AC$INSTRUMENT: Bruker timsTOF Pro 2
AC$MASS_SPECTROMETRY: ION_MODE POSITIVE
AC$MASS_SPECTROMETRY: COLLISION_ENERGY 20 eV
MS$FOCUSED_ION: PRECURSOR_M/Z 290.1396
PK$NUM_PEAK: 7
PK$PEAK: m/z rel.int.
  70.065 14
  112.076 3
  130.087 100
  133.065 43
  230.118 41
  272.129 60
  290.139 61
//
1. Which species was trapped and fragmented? [M+H-H2O]+
2. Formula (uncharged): C16H21NO5
3. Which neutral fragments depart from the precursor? H2O (water) to 272.129
4. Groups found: carboxylic acid; amide; methoxy; benzene ring; piperidine
5. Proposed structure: COc1ccccc1OCCC(=O)N1CCCC(C(=O)O)C1
